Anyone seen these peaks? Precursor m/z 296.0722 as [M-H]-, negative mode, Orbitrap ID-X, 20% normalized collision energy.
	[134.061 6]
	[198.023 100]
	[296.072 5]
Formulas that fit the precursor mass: C11H13FN5O2P (+1.3 ppm), C9H14ClF2N5O2 (-3.1 ppm), C12H15N3O4S (+3.9 ppm); 22 CHNOPSFCl formulas within 5 ppm
Formula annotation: C12H15N3O4S
Q: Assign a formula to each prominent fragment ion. 198.023 C8H8NO3S-; 134.061 C8H8NO-
Functional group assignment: amide, lactam, sulfonamide, benzene ring, piperazine
Structure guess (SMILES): CNC(=O)c1cccc(S(=O)(=O)N2CCNC(=O)C2)c1
